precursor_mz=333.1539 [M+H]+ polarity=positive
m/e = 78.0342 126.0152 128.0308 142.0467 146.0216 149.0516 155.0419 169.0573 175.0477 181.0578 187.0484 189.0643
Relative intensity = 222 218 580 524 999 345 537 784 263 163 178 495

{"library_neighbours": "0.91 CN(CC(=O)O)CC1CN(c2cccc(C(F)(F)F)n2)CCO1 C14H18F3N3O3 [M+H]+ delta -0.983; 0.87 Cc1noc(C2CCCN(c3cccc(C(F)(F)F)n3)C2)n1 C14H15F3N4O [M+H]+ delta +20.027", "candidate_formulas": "C14H19F3N4O2 (+1.8 ppm), C12H24N6OS2 (+4.0 ppm), C16H28O3S2 (-4.1 ppm), C16H20N4O4 (-5.5 ppm), C12H18F6N4 (+9.2 ppm); 52 CHNOPSFCl formulas within 10 ppm", "formula": "C14H19F3N4O2", "precursor_ion": "C14H20F3N4O2+", "fragments": "189.0643 C8H8F3N2+, 175.0477 C7H6F3N2+, 169.0573 C8H7F2N2+, 155.0419 C7H5F2N2+, 146.0216 C6H3F3N+, 128.0308 C6H4F2N+, 126.0152 C6H2F2N+, 78.0342 C5H4N+", "groups": "amide, tertiary amine, pyridine, morpholine, trifluoromethyl", "smiles": "CN(CC(N)=O)CC1CN(c2cccc(C(F)(F)F)n2)CCO1", "instrument": "Bruker timsTOF Pro 2", "collision_energy": "60 eV", "ccs": "165.0"}
